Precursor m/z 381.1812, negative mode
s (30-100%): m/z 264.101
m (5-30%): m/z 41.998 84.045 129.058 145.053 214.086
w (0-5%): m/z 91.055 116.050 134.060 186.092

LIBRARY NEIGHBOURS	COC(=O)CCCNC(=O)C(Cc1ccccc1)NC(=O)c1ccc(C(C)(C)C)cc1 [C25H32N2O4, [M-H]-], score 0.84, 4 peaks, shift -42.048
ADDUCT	[M-H]-
FORMULA	C22H26N2O4
SMILES	COC(=O)CCCNC(=O)C(Cc1ccccc1)NC(=O)c1ccc(C)cc1
INSTRUMENT	Orbitrap ID-X, MSn scans merged into one pseudo-MS2
COLLISION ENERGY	NCE 15/20/40/60 merged
